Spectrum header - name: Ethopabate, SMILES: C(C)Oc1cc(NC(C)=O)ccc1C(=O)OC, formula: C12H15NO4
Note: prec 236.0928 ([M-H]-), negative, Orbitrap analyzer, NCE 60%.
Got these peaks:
BIG PEAKS (30-100%)	132.0086; 134.0243; 162.0192; 192.0296
MID-SIZE PEAKS (5-30%)	41.9981; 44.9978; 65.9981; 89.0029; 90.0345; 91.0185; 107.0372; 120.0450; 133.0165; 135.0322; 148.0400; 160.0035
